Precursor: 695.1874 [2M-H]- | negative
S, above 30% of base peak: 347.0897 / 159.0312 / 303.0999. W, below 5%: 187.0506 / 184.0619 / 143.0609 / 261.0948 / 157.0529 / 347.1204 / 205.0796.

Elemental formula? C17H12N6O3
Functional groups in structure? carboxylic acid, amide, benzene ring, pyrazole
Top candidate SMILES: O=C(O)c1cc(C(=O)Nc2ccc3[nH]nnc3c2)n(-c2ccccc2)n1
MS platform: Bruker timsTOF Pro 2
Which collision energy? 40 eV
Collision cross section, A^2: 247.3
